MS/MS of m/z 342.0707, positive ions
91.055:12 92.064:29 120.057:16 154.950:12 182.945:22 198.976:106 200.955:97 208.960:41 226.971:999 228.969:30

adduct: [M+H]+
formula: C15H20BrNO3
smiles: OC1(CNCc2cc(Br)c3c(c2)OCCO3)CCCC1
instrument: Bruker timsTOF Pro 2
collision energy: 40 eV
ccs: 176.9
